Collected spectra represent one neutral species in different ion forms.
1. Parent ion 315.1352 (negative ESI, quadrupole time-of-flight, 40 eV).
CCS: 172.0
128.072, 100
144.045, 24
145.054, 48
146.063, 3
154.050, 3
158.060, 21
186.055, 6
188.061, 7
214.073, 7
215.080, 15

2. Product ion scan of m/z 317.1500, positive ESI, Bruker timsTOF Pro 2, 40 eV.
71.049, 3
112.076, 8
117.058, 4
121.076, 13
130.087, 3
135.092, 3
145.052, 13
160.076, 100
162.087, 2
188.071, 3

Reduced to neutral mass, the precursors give 316.1425 from 315.1352 as [M-H]-; 316.1427 from 317.1500 as [M+H]+.
Best-fit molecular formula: C17H20N2O4
Annotate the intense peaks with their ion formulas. from the [M+H]+ precursor, 160.076 C10H10NO+; 145.052 C9H7NO+; 117.058 C8H7N+; 112.076 C6H10NO+; 71.049 C4H7O+
Structure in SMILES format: COc1ccc2[nH]cc(CC(=O)NC3CC(CC(=O)O)C3)c2c1
